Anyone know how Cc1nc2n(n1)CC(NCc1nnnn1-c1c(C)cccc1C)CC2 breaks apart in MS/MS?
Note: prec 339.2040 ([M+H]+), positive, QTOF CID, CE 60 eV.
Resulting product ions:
68.050 (131), 77.039 (86), 78.034 (121), 82.065 (87), 91.055 (78), 95.061 (116), 103.055 (311), 110.072 (321), 117.058 (100), 130.066 (220), 134.071 (148), 136.087 (999), 144.069 (118), 159.092 (121), 165.114 (119)
Collision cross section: 177.4
